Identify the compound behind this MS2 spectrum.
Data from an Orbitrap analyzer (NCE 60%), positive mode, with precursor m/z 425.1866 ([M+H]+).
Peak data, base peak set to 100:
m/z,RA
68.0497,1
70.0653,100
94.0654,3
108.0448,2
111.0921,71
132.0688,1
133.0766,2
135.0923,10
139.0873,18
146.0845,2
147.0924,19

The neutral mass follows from [M+H]+ as 425.1866 - 1.0073 = 424.1793 Da.
Mass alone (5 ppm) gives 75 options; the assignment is C19H28N4O5S, error +3.0 ppm, RDBE 8.
The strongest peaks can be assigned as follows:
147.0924 C9H11N2+, loss of C10H18N2O5S
139.0873 C7H11N2O+, loss of C12H18N2O4S
135.0923 C8H11N2+, loss of C11H18N2O5S
111.0921 C6H11N2+, loss of C13H18N2O5S
70.0653 C4H8N+, loss of C15H21N3O5S; pyrrolinium (proline/pyrrolidine immonium)
Fragment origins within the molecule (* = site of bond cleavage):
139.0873 *CCNC(=O)C1CCCN1*
70.0653 *C1CCCN1*
The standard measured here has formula C19H28N4O5S and structure C1CC(C(=O)NCCN2c3ccccc3N(C)S2(=O)=O)N(C(=O)OC(C)(C)C)C1.
